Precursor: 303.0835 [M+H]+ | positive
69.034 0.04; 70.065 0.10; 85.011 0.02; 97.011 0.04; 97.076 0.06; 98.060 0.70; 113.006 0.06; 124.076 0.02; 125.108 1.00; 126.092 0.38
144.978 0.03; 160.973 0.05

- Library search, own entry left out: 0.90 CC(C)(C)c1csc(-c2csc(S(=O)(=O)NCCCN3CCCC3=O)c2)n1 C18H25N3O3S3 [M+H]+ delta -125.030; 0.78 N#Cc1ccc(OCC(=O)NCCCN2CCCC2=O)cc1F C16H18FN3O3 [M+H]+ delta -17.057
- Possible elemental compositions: C10H18ClF2N2O2P (-0.1 ppm), C12H18N2O3S2 (+1.1 ppm), C14H13F3O4 (-1.2 ppm), C10H20FO5PS (+3.0 ppm), C8H17F2N4O2PS (-5.2 ppm); 59 CHNOPSFCl formulas within 10 ppm
- Composition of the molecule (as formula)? C12H18N2O3S2
- Are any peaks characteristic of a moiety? 70.065 = pyrrolinium (proline/pyrrolidine immonium)
- Elucidated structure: Cc1ccc(S(=O)(=O)NCCCN2CCCC2=O)s1
- MS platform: Bruker timsTOF Pro 2
- Which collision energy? 40 eV
- CCS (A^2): 164.3
